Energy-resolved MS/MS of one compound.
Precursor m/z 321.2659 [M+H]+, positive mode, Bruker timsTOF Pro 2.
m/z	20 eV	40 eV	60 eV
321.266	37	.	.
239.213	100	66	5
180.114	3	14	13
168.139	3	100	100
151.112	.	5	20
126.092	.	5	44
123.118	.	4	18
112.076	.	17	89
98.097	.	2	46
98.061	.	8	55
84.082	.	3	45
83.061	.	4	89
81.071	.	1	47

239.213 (C14H27N2O+) is most intense at low collision energy but is overtaken by 168.139 (C10H18NO+) at high collision energy.
fragments	239.213 C14H27N2O+, 180.114 C9H14N3O+, 168.139 C10H18NO+, 151.112 C10H15O+, 126.092 C7H12NO+, 123.118 C9H15+, 112.076 C6H10NO+, 98.097 C6H12N+
formula	C18H32N4O
smiles	Cc1nccn1CC(C)CNC(=O)N1CCCCC1CC(C)C
